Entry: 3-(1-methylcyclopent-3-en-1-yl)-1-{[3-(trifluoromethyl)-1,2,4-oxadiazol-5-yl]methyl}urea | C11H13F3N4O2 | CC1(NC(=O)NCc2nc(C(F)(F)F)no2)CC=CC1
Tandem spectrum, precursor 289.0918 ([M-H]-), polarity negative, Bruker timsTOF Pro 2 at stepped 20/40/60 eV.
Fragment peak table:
68.9967 2 CF3-
71.0260 14 C2H3N2O-
96.0204 18 C3H2N3O-
111.0177 24 C2H2F3N2-
126.0108 4 C4HFN3O-
146.0172 46 C4H2F2N3O-
150.0037 2 C4HF3N2O-
151.0862 3 C8H11N2O-
166.0234 100 C4H3F3N3O-
171.9973 34 C5F2N3O2-
192.0026 84 C5HF3N3O2-
246.0865 11
289.0927 41 C11H12F3N4O2-
